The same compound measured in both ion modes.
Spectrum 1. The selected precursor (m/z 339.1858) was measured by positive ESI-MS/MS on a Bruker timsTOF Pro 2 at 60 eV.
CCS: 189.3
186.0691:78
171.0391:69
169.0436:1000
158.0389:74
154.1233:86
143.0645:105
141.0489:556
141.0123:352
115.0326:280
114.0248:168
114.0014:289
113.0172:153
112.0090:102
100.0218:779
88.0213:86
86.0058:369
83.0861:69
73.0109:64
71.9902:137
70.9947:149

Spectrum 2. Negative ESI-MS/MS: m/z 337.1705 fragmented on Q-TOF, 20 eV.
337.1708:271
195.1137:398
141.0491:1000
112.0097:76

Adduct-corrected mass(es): 338.1785 from 339.1858 as [M+H]+, 338.1778 from 337.1705 as [M-H]-.
Q: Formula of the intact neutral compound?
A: C16H26N4O2S
Q: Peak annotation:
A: from the [M-H]- precursor, 195.1137 C10H15N2O2-; 141.0491 C6H9N2S-; 112.0097 C4H4N2S-
Q: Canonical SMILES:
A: CCNc1nc(C)c(C(=O)NCCNC(=O)CC2CCCC2)s1
